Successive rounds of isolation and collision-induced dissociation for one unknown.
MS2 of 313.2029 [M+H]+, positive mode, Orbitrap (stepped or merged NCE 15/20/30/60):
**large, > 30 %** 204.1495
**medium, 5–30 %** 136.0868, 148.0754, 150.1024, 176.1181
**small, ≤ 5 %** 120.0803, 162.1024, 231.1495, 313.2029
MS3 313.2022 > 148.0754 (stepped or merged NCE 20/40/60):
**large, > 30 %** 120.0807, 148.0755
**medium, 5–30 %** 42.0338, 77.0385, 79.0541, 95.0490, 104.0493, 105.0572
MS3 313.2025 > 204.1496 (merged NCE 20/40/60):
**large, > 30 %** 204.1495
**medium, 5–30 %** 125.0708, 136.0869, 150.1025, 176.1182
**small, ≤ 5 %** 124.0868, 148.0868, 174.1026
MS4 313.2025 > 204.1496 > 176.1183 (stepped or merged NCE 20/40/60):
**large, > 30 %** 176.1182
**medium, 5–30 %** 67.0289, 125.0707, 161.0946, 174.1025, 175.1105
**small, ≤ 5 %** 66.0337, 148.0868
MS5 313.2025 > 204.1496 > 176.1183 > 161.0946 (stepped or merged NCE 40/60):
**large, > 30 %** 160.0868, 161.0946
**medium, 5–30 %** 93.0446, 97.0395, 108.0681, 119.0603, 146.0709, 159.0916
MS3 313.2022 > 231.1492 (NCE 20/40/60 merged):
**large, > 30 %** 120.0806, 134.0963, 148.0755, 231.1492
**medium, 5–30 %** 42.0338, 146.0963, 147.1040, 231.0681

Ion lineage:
C18H25N4O+ -(C9H15N3)-> C9H10NO+
C18H25N4O+ -(C6H7NO)-> C12H18N3+ -(C2H4)-> C10H14N3+ -(CH3)-> C9H11N3+
1. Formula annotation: C18H24N4O
2. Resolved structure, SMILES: c1(N2CCC(COc3ncccc3C)CC2)nc(C)cc(C)n1
